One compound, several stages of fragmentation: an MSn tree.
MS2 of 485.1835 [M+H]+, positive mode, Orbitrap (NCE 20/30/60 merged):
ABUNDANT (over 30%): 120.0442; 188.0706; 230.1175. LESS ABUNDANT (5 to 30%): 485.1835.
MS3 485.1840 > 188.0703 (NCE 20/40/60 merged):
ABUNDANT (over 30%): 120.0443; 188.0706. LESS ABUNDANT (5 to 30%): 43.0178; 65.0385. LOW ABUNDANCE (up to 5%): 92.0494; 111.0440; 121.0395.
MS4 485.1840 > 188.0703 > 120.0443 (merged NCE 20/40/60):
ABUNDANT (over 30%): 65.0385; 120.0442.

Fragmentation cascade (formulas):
C27H25N4O5+ -(C16H15N3O3)-> C11H10NO2+
FORMULA	C27H24N4O5
SMILES	c1(C)oc(-c2ccc(OC(C)C)cc2)nc1Cn1ccn2nc(-c3ccc4c(c3)OCO4)cc2c1=O
